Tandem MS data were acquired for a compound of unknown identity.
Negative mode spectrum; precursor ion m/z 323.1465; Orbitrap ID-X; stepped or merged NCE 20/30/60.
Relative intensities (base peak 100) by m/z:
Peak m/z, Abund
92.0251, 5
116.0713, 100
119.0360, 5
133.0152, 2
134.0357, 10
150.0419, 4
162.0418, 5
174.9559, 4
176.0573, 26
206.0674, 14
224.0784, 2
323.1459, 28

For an [M-H]- ion, the uncharged species has mass 323.1465 + 1.0073 = 324.1538 Da.
Tolerance 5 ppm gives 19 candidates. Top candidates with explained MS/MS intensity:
C13H28N2O3S2 -1.1 ppm, 86%
C13H20N6O4 -2.6 ppm, 98%
C12H23F2N4O2P +3.4 ppm, 86%
C13H28N2O3S2 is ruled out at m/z 134.0357, a fragment that C13H20N6O4 explains as C6H4N3O-.
Taking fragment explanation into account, C13H20N6O4 ranks highest (-2.6 ppm; RDBE 7).
Subformula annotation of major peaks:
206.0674 C8H8N5O2-, loss of C5H11NO2
176.0573 C7H6N5O-, loss of C6H13NO3
162.0418 C6H4N5O-, loss of C7H15NO3
150.0419 C5H4N5O-, loss of C8H15NO3
134.0357 C6H4N3O-, loss of C7H15N3O3
119.0360 C5H3N4-, loss of C8H16N2O4
116.0713 C5H10NO2-, loss of C8H9N5O2
Proposed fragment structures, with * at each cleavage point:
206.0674 *CCOCn1cnc2c(=O)nc(N)[nH]c21
162.0418 *Cn1cnc2c(=O)nc(N)[nH]c21
150.0419 *n1cnc2c(=O)nc(N)[nH]c21
116.0713 *OC(=O)C(N)C(C)C
Compound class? Organic acids and derivatives > Carboxylic acids and derivatives > Amino acids, peptides, and analogues
Which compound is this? Valacyclovir, C13H20N6O4, SMILES CC(C)C(N)C(=O)OCCOCn1cnc2c(=O)nc(N)[nH]c21.
